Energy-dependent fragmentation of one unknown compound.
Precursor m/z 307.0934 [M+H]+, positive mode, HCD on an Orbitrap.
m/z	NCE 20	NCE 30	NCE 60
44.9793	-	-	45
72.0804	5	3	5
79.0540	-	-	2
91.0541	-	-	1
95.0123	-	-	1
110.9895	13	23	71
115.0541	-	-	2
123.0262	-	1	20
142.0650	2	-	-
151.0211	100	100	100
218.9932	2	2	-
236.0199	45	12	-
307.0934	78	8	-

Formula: C15H18N2OS2
Smiles: CSc1ccccc1C(=O)Nc1nc(C(C)(C)C)cs1
